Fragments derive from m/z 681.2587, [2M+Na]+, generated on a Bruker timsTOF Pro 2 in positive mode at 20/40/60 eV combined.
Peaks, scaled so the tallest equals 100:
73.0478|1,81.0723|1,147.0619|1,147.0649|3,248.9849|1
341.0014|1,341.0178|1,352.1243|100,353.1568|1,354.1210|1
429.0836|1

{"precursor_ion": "C30H36F6N6NaO4+", "fragments": "352.1243 C15H18F3N3NaO2+", "formula": "C15H18F3N3O2", "groups": "amide; lactam; aniline nitrogen; benzene ring; trifluoromethyl", "smiles": "CNC(=O)c1cc(C)ccc1NC1CCN(CC(F)(F)F)C1=O"}
